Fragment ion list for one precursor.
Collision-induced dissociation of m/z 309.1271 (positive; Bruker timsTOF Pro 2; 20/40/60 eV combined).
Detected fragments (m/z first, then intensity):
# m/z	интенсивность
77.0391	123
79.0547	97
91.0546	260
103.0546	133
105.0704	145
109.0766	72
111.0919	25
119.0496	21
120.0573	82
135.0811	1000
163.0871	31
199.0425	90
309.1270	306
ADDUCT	[M+H]+
PRECURSOR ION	C15H21N2O3S+
FRAGMENTS	135.0811 C9H11O+; 105.0704 C8H9+; 103.0546 C8H7+; 91.0546 C7H7+; 77.0391 C6H5+
FORMULA	C15H20N2O3S
SMILES	CCc1nc(C)cn1S(=O)(=O)c1cc(OC)c(C)cc1C
